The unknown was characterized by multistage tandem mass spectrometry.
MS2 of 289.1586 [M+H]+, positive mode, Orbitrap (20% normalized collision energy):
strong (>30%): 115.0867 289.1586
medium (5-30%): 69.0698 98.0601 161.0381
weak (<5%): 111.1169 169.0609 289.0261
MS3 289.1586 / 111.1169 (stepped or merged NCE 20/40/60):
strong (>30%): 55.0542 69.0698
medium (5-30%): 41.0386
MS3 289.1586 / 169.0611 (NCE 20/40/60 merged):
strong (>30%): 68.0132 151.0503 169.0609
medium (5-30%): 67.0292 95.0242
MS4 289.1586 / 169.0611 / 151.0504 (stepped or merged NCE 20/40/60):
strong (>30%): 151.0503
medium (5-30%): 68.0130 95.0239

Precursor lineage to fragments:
C13H25N2O3S+, minus C5H10N2O3S gives C8H15+
Question: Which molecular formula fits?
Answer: C13H24N2O3S
Question: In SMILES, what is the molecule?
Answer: O=C1CC(CNS(=O)(=O)CCC2CCCCC2)CN1
